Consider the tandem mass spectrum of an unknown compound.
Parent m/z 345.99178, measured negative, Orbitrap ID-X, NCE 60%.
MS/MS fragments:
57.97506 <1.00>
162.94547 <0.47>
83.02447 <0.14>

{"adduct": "[M+Cl]-", "formula": "C12H13N3OS3", "smiles": "CSc1nsc(SCCC(=O)Nc2ccccc2)n1", "name": "3-{[3-(methylsulfanyl)-1,2,4-thiadiazol-5-yl]sulfanyl}-N-phenylpropanamide"}
